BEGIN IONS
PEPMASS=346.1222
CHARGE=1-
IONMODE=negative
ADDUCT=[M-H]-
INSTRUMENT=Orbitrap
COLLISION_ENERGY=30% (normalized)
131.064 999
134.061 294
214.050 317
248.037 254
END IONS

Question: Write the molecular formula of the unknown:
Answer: C17H21N3O3S
Question: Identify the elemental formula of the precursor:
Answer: C17H20N3O3S-
Question: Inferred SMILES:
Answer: CCN=C1SC(CC(=O)Nc2ccc(C(C)=O)cc2)C(=O)N1CC
